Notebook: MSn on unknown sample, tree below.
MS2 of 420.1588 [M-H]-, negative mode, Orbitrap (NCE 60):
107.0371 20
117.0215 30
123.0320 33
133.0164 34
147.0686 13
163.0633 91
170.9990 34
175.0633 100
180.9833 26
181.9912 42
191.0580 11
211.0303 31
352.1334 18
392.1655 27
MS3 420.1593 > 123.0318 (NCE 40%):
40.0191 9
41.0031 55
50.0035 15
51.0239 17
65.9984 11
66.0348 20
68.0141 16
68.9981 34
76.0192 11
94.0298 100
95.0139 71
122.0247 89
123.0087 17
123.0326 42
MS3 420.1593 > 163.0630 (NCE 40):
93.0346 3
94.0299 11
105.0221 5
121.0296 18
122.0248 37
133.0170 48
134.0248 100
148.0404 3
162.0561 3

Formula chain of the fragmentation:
C20H26N3O5S- -(C11H17N2O3S)-> C9H9NO2-
Proposed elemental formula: C20H27N3O5S. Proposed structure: CCC1Oc2ccc(S(=O)(=O)N3CCC(C(=O)N4CCCC4)CC3)cc2NC1=O. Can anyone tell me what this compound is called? 2-ETHYL-6-{[4-(PYRROLIDINE-1-CARBONYL)PIPERIDIN-1-YL]SULFONYL}-3,4-DIHYDRO-2H-1,4-BENZOXAZIN-3-ONE.
